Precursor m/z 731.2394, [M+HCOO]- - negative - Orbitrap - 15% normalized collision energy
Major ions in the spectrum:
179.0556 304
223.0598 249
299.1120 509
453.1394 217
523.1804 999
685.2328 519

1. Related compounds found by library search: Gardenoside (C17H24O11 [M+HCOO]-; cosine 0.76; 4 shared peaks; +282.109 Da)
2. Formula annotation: C31H42O17
3. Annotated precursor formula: C32H43O19-
4. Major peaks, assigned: 685.2328 C31H41O17-; 523.1804 C25H31O12-; 453.1394 C21H25O11-; 299.1120 C14H19O7-; 223.0598 C11H11O5-; 179.0556 C6H11O6-
5. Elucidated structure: CC=C1C(OC2OC(CO)C(O)C(O)C2O)OC=C(C(=O)OC)C1CC(=O)OCC1OC(OCCc2ccc(O)cc2)C(O)C(O)C1O
6. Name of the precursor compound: Nuezhenide
7. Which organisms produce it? Ligustrum lucidum, Ligustrum japonicum, Syringa vulgaris, Fraxinus excelsior, among others
